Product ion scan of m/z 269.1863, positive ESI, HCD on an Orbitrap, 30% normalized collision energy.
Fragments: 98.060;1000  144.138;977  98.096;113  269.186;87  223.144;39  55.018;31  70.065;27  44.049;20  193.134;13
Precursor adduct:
[M+H]+
Mass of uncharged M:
268.1787
Proposed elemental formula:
C14H24N2O3
Which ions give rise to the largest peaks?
144.138 C8H18NO+; 98.096 C6H12N+; 98.060 C5H8NO+
Any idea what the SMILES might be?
CCOCC1CCCN(C(=O)C2CCCC(=O)N2)C1
